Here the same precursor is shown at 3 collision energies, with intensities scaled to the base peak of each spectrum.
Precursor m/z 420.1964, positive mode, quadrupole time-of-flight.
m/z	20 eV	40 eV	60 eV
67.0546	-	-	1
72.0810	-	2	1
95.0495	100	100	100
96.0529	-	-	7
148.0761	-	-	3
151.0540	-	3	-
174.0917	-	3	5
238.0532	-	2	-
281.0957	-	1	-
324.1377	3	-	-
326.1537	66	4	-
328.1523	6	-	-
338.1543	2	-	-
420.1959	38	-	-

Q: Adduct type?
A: [M+H]+
Q: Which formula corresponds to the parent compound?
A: C21H29N3O4S
Q: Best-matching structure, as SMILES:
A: CC(=O)N1CCCc2cc(S(=O)(=O)N(CCN(C)C)Cc3ccc(C)o3)ccc21
